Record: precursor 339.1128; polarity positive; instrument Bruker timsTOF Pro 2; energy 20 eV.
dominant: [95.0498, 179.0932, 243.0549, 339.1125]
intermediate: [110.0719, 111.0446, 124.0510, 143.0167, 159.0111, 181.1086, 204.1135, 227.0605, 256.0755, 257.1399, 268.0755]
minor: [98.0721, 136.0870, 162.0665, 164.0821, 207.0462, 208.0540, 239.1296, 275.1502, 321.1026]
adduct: [M+H]+
precursor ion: C14H19N4O4S+
formula: C14H18N4O4S
smiles: Cc1cc(S(=O)(=O)NC2CCN(c3ccn(C)n3)C2=O)c(C)o1
name: 2,5-dimethyl-N-[1-(1-methyl-1H-pyrazol-3-yl)-2-oxopyrrolidin-3-yl]furan-3-sulfonamide
